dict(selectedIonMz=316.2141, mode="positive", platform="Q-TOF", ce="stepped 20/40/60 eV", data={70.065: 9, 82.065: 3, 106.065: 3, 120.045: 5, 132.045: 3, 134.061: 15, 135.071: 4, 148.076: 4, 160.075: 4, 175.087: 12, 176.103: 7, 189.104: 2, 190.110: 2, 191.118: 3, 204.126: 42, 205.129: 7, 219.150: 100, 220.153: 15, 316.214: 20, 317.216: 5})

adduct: [M+H]+
formula: C17H25N5O
smiles: CCOc1ccccc1N1CCN(Cc2nnc(C)n2C)CC1
name: 1-[(4,5-dimethyl-4H-1,2,4-triazol-3-yl)methyl]-4-(2-ethoxyphenyl)piperazine
